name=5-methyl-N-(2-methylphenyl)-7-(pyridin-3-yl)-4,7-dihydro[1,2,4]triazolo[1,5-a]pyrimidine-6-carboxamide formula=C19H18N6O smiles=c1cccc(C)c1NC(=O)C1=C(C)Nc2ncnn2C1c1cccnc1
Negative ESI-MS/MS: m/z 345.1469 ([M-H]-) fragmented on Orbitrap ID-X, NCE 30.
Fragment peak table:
- >30%: 133.0512 [C6H5N4-] 212.0930 [C11H10N5-]
- 5-30%: 239.0802 [C12H9N5O-] 266.1037 [C14H12N5O-]
- <5%: 238.0725 [C12H8N5O-] 345.1459 [C19H17N6O-]
